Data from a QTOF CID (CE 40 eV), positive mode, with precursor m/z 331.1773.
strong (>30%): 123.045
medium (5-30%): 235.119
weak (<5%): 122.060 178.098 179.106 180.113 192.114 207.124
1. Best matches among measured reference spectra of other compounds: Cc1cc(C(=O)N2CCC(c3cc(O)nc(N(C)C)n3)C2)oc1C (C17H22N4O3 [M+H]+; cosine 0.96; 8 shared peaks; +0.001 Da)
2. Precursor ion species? [M+H]+
3. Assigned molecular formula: C17H22N4O3
4. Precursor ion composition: C17H23N4O3+
5. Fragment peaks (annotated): 235.119 C11H15N4O2+; 192.114 C10H14N3O+; 123.045 C7H7O2+
6. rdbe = 9
7. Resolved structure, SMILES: Cc1cc(C)c(C(=O)N2CCC(c3cc(O)nc(N(C)C)n3)C2)o1
